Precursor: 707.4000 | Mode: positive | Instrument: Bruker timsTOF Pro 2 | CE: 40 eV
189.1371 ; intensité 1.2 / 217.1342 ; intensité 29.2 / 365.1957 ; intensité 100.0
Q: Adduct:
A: [2M+Na]+
Q: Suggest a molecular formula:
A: C19H26N4O2
Q: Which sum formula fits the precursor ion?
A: C38H52N8NaO4+
Q: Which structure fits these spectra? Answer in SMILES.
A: CN(Cc1noc(C(C)(C)C)n1)C1CCN(Cc2ccccc2)C1=O
